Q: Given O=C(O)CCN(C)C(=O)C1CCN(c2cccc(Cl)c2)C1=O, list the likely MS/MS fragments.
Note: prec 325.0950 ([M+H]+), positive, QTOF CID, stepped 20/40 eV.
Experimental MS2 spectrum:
Ion m/z | int (%) | Annotation
147.0583 | 12 | 
185.1266 | 13 | 
235.0646 | 100 | C12H12ClN2O+
